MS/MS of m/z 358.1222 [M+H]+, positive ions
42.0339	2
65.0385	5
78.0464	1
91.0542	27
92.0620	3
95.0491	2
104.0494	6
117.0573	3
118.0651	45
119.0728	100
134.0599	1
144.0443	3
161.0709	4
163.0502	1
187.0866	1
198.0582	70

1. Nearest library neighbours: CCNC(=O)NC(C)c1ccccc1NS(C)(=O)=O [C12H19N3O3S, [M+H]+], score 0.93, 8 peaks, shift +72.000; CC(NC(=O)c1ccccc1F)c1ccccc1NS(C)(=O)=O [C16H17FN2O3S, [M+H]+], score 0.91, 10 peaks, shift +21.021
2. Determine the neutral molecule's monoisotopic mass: 357.1147
3. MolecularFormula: C18H19N3O3S
4. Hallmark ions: 91.0542 = benzyl/tropylium
5. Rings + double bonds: 11
6. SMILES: CC(NC(=O)c1cccc(CC#N)c1)c1ccccc1NS(C)(=O)=O
7. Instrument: Orbitrap ID-X, MSn scans merged into one pseudo-MS2
8. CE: merged NCE 15/20/40/60
